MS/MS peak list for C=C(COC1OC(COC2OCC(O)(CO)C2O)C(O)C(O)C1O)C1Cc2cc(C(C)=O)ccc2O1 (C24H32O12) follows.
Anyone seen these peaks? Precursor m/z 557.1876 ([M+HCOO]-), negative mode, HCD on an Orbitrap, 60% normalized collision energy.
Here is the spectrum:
m/z	intensidade
59.0135	52.8
71.0136	24.0
73.0292	17.7
89.0241	16.8
99.0085	35.9
148.0528	34.6
189.0916	100.0
201.0913	29.8
217.0862	88.0
